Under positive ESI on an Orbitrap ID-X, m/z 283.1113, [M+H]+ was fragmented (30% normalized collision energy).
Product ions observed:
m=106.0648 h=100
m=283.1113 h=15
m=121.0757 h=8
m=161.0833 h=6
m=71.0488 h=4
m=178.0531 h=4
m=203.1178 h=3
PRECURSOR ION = C13H19N2O3S+
FRAGMENTS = 203.1178 C12H15N2O+; 178.0531 C6H12NO3S+; 161.0833 C10H11NO+; 121.0757 C7H9N2+; 106.0648 C7H8N+
FORMULA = C13H18N2O3S
RDBE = 6
SMILES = C(=O)(NC(C)c1cccnc1)C1(S(C)(=O)=O)CCC1
